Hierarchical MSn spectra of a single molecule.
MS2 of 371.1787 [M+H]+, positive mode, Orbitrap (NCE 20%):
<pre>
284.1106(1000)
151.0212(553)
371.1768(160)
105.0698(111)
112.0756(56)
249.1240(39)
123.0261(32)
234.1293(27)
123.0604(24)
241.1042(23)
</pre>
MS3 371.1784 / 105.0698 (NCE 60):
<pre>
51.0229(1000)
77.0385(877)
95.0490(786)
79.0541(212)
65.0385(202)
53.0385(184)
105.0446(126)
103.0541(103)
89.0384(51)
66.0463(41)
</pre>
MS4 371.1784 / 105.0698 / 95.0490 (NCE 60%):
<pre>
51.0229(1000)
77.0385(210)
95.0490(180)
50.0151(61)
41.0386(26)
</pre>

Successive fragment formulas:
C21H27N2O2S+, minus C13H18N2O2S gives C8H9+
Question: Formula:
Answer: C21H26N2O2S
Question: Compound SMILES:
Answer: Cc1cccc(C(CNC(=O)c2sccc2C2CC2)N2CCOCC2)c1
